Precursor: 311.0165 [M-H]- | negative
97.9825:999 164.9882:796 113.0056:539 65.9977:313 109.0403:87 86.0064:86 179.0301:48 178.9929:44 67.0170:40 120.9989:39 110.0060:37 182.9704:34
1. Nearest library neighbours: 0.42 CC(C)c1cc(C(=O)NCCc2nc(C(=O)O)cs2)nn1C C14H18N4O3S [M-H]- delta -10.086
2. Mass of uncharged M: 312.0238
3. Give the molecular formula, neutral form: C12H12N2O4S2
4. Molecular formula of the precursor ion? C12H11N2O4S2-
5. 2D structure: COc1csc(C(=O)NCCc2nc(C(=O)O)cs2)c1
6. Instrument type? Bruker timsTOF Pro 2
7. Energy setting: 60 eV
8. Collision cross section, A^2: 180.2
